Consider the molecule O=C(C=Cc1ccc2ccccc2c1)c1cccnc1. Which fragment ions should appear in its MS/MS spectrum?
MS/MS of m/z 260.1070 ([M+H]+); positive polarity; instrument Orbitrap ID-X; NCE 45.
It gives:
MZ, height, annotation
80.050, 100, C5H6N+
104.050, 13, C7H6N+
106.029, 22, C6H4NO+
132.045, 50, C8H6NO+
153.070, 23, C12H9+
181.065, 31, C13H9O+
242.097, 26, C18H12N+
260.108, 34, C18H14NO+
